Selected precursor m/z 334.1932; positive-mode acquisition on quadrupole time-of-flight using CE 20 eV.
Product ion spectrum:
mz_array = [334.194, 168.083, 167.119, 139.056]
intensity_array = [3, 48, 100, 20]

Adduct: [M+H]+
Neutral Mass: 333.1853
Precursor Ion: C18H25FN3O2+
Fragments: 168.083 C9H11FNO+; 139.056 C8H8FO+
Formula: C18H24FN3O2
Rdbe: 8
Smiles: COc1ccc(F)c(CNCC2CCCOC2c2cnn(C)c2)c1
